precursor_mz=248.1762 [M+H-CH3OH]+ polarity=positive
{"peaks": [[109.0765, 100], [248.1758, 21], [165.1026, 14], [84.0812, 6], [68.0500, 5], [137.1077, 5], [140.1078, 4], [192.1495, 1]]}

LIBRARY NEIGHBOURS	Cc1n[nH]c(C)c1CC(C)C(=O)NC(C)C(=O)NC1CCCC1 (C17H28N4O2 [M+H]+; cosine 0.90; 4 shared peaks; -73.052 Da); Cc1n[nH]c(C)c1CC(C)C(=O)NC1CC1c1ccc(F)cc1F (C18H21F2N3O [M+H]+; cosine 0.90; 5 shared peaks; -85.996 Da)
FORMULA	C15H25N3O2
SMILES	COC1(CNC(=O)C(C)Cc2c(C)n[nH]c2C)CCC1
INSTRUMENT	Bruker timsTOF Pro 2
COLLISION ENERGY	20/40/60 eV combined
CCS	157.3
